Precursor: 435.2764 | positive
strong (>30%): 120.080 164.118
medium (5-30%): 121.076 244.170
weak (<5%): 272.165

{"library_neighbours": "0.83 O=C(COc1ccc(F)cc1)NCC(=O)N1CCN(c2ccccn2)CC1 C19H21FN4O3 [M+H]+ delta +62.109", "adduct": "[M+H]+", "formula": "C26H34N4O2", "smiles": "O=C(CC1CCCCC1)NC(Cc1ccccc1)C(=O)N1CCN(c2ccccn2)CC1", "name": "2-CYCLOHEXYL-N-{1-OXO-3-PHENYL-1-[4-(PYRIDIN-2-YL)PIPERAZIN-1-YL]PROPAN-2-YL}ACETAMIDE", "instrument": "Orbitrap ID-X", "collision_energy": "NCE 30"}
